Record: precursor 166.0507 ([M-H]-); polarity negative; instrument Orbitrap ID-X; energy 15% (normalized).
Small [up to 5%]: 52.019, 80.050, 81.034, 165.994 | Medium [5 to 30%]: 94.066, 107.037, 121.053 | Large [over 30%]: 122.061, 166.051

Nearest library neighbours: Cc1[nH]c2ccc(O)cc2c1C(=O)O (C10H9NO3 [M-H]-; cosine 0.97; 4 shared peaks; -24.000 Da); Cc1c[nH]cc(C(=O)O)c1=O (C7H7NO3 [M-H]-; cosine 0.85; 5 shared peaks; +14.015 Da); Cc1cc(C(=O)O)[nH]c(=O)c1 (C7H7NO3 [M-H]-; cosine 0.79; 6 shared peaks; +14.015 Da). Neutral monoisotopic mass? 167.0582. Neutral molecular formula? C8H9NO3. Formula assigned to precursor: C8H8NO3-. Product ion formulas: 122.061 C7H8NO-; 107.037 C6H5NO-; 94.066 C6H8N-. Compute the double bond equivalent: 5.
